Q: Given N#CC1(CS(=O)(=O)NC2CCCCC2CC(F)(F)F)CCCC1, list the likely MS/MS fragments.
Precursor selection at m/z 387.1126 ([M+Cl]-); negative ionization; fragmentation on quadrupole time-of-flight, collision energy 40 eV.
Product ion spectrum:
145.032 15 C6H9O2S-
170.028 9 C7H8NO2S-
188.054 3
291.116 29
311.124 16 C15H20FN2O2S-
331.129 100 C15H21F2N2O2S-
351.135 21 C15H22F3N2O2S-
